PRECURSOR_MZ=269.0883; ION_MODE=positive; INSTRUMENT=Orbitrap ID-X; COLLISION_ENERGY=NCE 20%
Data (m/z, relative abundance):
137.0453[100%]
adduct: [M+H]+
neutral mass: 268.0808
candidate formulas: C10H12N4O5 (+0.9 ppm), C11H8N8O (-4.0 ppm), C12H19Cl2FO (+4.9 ppm); 14 CHNOPSFCl formulas within 5 ppm
formula: C10H12N4O5
precursor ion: C10H13N4O5+
np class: Carbohydrates; Nucleosides; Purine nucleos(t)ides
name: inosine
smiles: O=c1nc[nH]c2c1ncn2C1OC(CO)C(O)C1O
reported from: Homo sapiens, Fritillaria thunbergii, Escherichia coli, Caenorhabditis elegans and 9 more
